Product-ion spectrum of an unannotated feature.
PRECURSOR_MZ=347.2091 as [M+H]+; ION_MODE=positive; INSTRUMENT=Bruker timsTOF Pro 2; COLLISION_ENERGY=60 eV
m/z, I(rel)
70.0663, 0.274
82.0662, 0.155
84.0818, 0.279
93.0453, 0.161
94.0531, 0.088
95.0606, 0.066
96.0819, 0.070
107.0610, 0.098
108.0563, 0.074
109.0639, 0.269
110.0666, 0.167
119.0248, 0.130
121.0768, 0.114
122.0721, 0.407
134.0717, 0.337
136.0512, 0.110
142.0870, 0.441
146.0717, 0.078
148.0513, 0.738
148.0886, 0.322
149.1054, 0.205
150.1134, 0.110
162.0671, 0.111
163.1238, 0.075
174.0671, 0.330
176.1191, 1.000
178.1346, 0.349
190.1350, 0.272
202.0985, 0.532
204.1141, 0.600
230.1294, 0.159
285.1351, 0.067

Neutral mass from [M+H]+: 347.2091 - 1.0073 = 346.2018 Da.
Accurate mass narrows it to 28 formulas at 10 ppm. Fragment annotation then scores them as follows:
C9H28FN8O3P +3.5 ppm, 49%
C18H26N4O3 +3.8 ppm, 88%
C12H27N8O2P +6.8 ppm, 54%
C11H23FN10O2 +8.3 ppm, 53%
Fragments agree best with C18H26N4O3, which has 8 rings plus double bonds and a +3.8 ppm error.
Here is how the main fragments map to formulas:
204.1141 C11H14N3O+, loss of C7H13NO2
202.0985 C11H12N3O+, loss of C7H15NO2
176.1191 C10H14N3+, loss of C8H13NO3
148.0513 C7H6N3O+, loss of C11H21NO2
142.0870 C7H12NO2+, loss of C11H15N3O
So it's COC(=O)N1CCCC(C(=O)Nc2ccc(N3CCCCC3)nc2)C1, which fits C18H26N4O3.
